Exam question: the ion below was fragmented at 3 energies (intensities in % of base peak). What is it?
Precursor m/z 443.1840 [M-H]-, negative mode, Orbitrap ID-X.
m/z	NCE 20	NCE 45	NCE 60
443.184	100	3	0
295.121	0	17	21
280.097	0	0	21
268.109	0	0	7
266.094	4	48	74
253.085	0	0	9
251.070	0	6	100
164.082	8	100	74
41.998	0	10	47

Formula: C24H24N6O3
Smiles: COc1ccc(-c2cc3nc4c(c(=O)n3[nH]2)CN(C(=O)c2n[nH]c3c2CCCC3)CC4)cc1
